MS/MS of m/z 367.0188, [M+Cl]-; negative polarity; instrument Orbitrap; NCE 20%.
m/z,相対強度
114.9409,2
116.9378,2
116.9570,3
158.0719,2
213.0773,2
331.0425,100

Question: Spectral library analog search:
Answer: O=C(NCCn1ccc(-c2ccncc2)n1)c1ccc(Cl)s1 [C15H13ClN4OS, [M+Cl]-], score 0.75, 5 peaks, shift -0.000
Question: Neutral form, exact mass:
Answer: 332.0499
Question: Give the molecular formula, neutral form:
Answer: C15H13ClN4OS
Question: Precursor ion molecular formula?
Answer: C15H13Cl2N4OS-
Question: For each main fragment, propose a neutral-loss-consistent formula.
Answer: 331.0425 C15H12ClN4OS-
Question: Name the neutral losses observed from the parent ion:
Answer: ClH (hydrogen chloride) to 331.0425
Question: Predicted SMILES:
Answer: Cn1nc(-c2ccncc2)cc1CNC(=O)c1ccc(Cl)s1
